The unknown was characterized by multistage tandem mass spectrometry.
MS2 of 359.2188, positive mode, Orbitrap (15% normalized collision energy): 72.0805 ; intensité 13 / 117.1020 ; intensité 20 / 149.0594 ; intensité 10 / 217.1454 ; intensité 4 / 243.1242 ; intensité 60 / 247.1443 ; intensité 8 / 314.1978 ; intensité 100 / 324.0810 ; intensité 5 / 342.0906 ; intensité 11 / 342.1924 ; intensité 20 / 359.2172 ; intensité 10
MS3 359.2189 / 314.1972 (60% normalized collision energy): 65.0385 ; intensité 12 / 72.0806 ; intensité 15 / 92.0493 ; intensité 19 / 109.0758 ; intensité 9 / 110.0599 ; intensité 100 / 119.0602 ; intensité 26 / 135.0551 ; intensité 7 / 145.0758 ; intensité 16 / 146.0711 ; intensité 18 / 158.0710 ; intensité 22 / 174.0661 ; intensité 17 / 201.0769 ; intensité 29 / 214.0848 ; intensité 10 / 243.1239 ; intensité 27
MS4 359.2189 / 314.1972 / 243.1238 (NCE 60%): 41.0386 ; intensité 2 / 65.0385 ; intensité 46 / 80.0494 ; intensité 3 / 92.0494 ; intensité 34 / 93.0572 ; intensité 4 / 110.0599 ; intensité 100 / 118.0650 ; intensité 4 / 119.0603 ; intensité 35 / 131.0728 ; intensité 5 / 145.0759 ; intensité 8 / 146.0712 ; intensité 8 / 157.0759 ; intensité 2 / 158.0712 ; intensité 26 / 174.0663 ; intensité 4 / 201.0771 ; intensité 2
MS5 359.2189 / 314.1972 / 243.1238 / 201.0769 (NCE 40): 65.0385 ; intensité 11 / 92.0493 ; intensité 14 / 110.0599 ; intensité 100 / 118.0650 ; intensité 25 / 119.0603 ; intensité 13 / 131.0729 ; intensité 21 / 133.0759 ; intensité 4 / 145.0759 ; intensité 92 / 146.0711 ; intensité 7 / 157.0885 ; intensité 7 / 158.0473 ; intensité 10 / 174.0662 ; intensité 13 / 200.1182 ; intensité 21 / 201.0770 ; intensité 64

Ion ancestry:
C18H27N6O2+, minus CH3NO gives C17H24N5O+, minus C4H9N gives C13H15N4O+, minus C3H6 gives C10H9N4O+
Q: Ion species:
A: [M+H]+
Q: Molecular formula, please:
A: C18H26N6O2
Q: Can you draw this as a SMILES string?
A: CCCc1c(NC(=O)NC(CCC)C(N)=O)cnn1-c1cc(C)ccn1
